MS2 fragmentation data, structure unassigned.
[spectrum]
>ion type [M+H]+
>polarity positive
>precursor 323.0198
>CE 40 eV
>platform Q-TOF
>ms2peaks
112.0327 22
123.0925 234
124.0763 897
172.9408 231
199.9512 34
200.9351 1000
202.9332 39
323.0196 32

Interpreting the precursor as [M+H]+ gives M = 323.0198 - 1.0073, i.e. 322.0125 Da.
Allowing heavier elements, C14H12BrFN2O fits at +2.5 ppm (RDBE 9).
Taking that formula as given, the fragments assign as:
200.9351 C7H3BrFO+, loss of C7H10N2
199.9512 C7H4BrFN+, loss of C7H9NO
172.9408 C6H3BrF+, loss of C8H10N2O
Parts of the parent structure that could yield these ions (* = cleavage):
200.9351 *C(=O)c1cc(F)ccc1Br
172.9408 *c1cc(F)ccc1Br
The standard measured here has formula C14H12BrFN2O and structure Cc1cc(NC(=O)c2cc(F)ccc2Br)cc(C)n1.
